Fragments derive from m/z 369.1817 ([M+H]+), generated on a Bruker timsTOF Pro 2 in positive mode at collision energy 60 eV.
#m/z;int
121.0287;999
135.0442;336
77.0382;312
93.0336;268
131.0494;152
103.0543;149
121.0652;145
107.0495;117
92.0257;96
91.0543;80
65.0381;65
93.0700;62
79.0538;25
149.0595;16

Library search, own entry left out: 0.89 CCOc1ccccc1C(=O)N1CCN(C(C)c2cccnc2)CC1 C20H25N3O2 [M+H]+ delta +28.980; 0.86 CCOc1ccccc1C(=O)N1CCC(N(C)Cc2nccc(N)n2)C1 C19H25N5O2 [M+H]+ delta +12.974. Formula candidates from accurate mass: C24H23F3 (-2.1 ppm), C21H24N2O4 (+2.2 ppm), C15H25N6O3P (+5.0 ppm), C22H25FN2S (+5.9 ppm), C12H23F3N8S (+7.0 ppm); 67 CHNOPSFCl formulas within 10 ppm. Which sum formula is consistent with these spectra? C21H24N2O4. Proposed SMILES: C(C)Oc1ccccc1C(=O)N1CCN(C(=O)c2ccc(OC)cc2)CC1.
